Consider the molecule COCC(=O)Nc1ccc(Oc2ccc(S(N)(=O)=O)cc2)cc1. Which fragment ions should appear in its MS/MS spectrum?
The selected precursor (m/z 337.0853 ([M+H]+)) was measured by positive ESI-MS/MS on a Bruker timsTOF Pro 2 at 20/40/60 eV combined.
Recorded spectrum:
{256.0975, 100} (C15H14NO3+)
{104.0501, 37} (C7H6N+)
{133.0531, 33} (C8H7NO+)
{184.0761, 30} (C12H10NO+)
{105.0571, 28} (C7H7N+)
{337.0859, 27} (C15H17N2O5S+)
{197.0834, 20}
{280.0641, 19} (C13H14NO4S+)
{277.0642, 18} (C13H13N2O3S+)
{320.0599, 14} (C15H14NO5S+)
{279.0802, 11} (C13H15N2O3S+)
{108.0445, 11} (C6H6NO+)
Ion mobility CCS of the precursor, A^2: 190.0
